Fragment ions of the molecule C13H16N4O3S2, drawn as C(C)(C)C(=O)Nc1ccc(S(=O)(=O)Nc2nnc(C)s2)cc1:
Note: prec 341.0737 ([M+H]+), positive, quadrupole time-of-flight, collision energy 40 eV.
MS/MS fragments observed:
tall, over 30%: [108.045, 162.092 [C10H12NO+], 92.050 [C6H6N+], 156.012 [C6H6NO2S+]]
medium, 5 to 30%: [134.097 [C9H12N+], 93.034, 65.039, 106.066, 116.028 [C3H6N3S+], 144.082 [C10H10N+]]
CCS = 184.3
